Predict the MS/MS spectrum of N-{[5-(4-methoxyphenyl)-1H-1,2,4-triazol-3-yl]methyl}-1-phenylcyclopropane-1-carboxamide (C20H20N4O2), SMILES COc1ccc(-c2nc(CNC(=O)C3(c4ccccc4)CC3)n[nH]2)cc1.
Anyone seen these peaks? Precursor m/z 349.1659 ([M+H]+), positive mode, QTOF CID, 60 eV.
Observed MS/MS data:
(115.0545,100) [C9H7+]
(117.0703,80) [C9H9+]
(91.0545,46) [C7H7+]
(134.0608,11) [C8H8NO+]
